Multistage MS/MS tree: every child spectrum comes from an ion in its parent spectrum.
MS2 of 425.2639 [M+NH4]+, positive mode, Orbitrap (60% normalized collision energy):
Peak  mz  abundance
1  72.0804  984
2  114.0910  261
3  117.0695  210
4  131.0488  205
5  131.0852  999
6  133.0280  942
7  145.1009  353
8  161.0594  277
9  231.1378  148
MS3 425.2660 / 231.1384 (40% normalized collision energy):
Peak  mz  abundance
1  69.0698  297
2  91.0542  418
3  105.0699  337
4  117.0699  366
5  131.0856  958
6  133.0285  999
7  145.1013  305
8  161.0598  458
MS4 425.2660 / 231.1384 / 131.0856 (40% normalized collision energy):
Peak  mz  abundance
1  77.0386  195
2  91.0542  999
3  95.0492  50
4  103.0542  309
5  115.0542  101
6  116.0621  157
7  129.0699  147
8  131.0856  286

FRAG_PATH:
C22H37N2O6+, minus C7H18N2O4 gives C15H19O2+, minus C5H8O2 gives C10H11+
{"formula": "C22H33NO6", "class": "Organoheterocyclic compounds / Naphthofurans", "smiles": "CC(=O)NC(C(=O)OC1CCC(C)(C)C2CC=C3C(=O)OCC3(O)C12C)C(C)C", "name": "Berkedrimane B", "reported_from": "Penicillium solitum"}
